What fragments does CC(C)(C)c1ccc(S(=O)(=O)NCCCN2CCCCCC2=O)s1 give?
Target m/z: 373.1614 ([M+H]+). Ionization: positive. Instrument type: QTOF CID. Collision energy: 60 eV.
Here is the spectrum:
strong (>30%): 98.0971 [C6H12N+] 126.0921 [C7H12NO+] 153.1394 [C9H17N2+]
medium (5-30%): 91.0550 96.0816 [C6H10N+] 125.1083 [C7H13N2+] 127.0581 [C7H11S+] 154.1234 [C9H16NO+]
weak (<5%): 69.0704 [C5H9+] 77.0389 [C6H5+] 79.0545 [C6H7+] 81.0701 [C6H9+] 93.0706 [C7H9+] 105.0705 106.0776 [C8H10+] 149.0387
